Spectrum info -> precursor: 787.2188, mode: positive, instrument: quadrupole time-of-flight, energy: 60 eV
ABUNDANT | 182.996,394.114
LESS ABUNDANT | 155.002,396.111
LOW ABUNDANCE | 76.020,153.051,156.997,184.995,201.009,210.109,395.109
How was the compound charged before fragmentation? [2M+H]+. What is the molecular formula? C19H18ClF2N3O2. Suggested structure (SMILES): c1nc(C(=O)N2CCC(Cc3ccc(F)c(F)c3)CC2)c(Cl)cc1C(N)=O.
